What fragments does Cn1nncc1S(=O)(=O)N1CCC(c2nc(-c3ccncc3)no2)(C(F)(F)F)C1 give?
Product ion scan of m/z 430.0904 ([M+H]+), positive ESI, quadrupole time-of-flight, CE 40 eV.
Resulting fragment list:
SHORT, up to 5%: m/z 105.046,245.084,284.088,283.081 [C12H10F3N4O+],121.041
MEDIUM, 5 to 30%: m/z 242.055,332.055 [C12H10N7O3S+],229.047,256.071,161.060
TALL, over 30%: m/z 285.096 [C12H12F3N4O+],265.090 [C12H11F2N4O+]
